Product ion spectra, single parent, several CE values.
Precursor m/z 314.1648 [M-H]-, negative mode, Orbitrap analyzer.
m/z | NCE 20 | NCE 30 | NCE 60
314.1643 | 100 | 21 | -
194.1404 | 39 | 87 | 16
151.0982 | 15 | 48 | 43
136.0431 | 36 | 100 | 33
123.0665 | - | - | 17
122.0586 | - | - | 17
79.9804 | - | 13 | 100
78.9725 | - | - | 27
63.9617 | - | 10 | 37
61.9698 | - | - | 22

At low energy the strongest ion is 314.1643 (C13H24N5O2S-), but at high energy 79.9804 (H2NO2S-) outgrows it.
FORMULA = C13H25N5O2S
SMILES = CCCCS(=O)(=O)NCCNc1cc(NCC)nc(C)n1
